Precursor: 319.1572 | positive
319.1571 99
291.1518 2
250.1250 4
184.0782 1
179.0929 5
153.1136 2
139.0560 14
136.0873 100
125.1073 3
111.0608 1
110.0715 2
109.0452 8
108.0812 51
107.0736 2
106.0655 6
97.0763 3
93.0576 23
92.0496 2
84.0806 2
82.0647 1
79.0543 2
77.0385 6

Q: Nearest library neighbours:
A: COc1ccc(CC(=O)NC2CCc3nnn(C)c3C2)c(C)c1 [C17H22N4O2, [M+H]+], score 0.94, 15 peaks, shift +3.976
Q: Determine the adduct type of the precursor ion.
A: [M+H]+
Q: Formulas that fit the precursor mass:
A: C11H22F4N4S (-0.7 ppm), C16H19FN4O2 (+2.3 ppm), C14H24FN2O3P (-2.9 ppm), C8H23FN6O4S (+4.3 ppm); 38 CHNOPSFCl formulas within 10 ppm
Q: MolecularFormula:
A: C16H19FN4O2
Q: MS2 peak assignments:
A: 179.0929 C8H11N4O+, 139.0560 C8H8FO+, 136.0873 C7H10N3+, 109.0452 C7H6F+, 77.0385 C6H5+
Q: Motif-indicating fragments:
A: 109.0452 = fluorobenzyl; 77.0385 = phenyl
Q: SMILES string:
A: COc1ccc(F)cc1CC(=O)NC1CCc2nnn(C)c2C1
Q: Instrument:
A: Bruker timsTOF Pro 2
Q: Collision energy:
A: 20/40/60 eV combined
Q: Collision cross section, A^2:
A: 168.7
